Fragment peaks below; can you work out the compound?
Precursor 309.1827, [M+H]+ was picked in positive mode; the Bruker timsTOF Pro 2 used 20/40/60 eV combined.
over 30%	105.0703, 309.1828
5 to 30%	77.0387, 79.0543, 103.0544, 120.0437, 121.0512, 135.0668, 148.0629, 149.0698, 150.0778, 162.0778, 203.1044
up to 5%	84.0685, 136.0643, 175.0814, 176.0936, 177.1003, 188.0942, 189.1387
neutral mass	308.1749
precursor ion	C17H21N6+
fragments	162.0778 C7H8N5+; 150.0778 C6H8N5+; 149.0698 C6H7N5+; 121.0512 C5H5N4+; 105.0703 C8H9+; 103.0544 C8H7+; 79.0543 C6H7+; 77.0387 C6H5+
diagnostic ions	77.0387 = phenyl
formula	C17H20N6
smiles	Cc1ccccc1CN1CCN(c2ncnc3[nH]ncc23)CC1
